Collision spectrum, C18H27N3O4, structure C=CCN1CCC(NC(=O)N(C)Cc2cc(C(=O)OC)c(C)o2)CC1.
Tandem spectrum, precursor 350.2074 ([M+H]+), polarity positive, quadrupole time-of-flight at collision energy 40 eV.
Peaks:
96.0814 10 C6H10N+
121.0293 83 C7H5O2+
124.1128 81 C8H14N+
125.0718 26 C6H9N2O+
153.0552 100 C8H9O3+
167.1187 95 C9H15N2O+
Collision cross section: 186.4
